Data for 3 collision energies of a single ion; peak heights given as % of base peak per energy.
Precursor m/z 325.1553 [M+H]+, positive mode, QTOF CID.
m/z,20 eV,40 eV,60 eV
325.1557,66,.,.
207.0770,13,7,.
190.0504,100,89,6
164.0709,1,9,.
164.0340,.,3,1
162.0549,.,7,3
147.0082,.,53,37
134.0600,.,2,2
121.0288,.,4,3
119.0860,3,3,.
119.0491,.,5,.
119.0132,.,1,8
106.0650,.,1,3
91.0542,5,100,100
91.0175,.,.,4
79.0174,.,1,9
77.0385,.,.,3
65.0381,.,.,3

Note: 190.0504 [C10H8NO3+] is the top peak at low CE, replaced by 91.0542 [C7H7+] once the energy is high.
- Determine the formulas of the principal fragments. 207.0770 C10H11N2O3+; 190.0504 C10H8NO3+; 147.0082 C8H3O3+; 91.0542 C7H7+
- What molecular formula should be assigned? C19H20N2O3
- SMILES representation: CC(CNC(=O)c1ccc2c(c1)C(=O)NCCO2)c1ccccc1
